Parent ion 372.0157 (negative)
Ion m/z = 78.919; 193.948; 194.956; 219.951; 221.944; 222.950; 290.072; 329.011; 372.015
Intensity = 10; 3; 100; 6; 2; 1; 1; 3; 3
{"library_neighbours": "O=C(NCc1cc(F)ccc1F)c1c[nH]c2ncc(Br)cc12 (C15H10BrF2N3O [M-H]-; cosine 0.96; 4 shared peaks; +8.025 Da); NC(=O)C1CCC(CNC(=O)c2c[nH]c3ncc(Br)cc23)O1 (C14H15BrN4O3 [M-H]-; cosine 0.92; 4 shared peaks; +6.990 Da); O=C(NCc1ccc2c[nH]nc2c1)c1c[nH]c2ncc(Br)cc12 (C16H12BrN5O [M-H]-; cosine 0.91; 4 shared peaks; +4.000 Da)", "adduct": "[M-H]-", "neutral_mass": "373.0226", "formula": "C17H13BrFN3O", "fragments": "219.951 C8H3BrN3-, 194.956 C7H4BrN2-, 78.919 Br-", "rdbe": "12", "smiles": "O=C(NC1CC1c1ccc(F)cc1)c1c[nH]c2ncc(Br)cc12", "instrument": "Bruker timsTOF Pro 2", "collision_energy": "40 eV", "ccs": "182.2"}
